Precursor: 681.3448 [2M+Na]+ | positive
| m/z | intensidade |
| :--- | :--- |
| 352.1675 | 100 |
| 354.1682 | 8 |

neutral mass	329.1773
formula	C15H27N3O3S
instrument	Bruker timsTOF Pro 2
collision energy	20 eV
ccs	267.4
